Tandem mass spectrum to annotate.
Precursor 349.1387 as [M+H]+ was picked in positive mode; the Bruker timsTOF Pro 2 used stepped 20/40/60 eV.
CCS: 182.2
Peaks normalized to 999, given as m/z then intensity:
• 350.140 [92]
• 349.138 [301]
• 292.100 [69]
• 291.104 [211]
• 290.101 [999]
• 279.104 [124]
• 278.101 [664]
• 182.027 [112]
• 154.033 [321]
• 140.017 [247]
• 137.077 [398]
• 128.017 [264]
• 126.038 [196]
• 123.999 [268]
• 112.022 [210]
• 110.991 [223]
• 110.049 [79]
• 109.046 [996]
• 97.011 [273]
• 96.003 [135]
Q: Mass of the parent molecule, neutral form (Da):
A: 348.1308
Q: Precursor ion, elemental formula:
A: C18H22FN2O2S+
Q: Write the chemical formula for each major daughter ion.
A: 290.101 C16H17FNOS+; 278.101 C15H17FNOS+; 109.046 C7H6F+
Q: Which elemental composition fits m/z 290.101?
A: C16H17FNOS+
Q: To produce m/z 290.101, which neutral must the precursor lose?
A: C2H5NO
Q: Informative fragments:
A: 109.046 = fluorobenzyl
Q: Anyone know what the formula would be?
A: C18H21FN2O2S
Q: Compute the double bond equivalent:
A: 9
Q: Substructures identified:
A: amide; benzene ring; thiophene; aryl fluoride
Q: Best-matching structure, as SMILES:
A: CC(=O)NCc1ccc(C(=O)NCC(C)(C)c2ccc(F)cc2)s1
